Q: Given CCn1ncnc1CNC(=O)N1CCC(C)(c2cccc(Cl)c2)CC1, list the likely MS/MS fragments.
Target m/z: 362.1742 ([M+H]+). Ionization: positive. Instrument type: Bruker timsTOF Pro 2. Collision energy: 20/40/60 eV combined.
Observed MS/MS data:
peak_mz | 82.041 | 110.072 | 115.055 | 116.062 | 125.016 | 125.046 | 151.031 | 153.077 | 210.105 | 362.175
Int. | 0.16 | 0.45 | 0.02 | 0.02 | 0.03 | 0.03 | 0.06 | 0.78 | 1.00 | 0.06
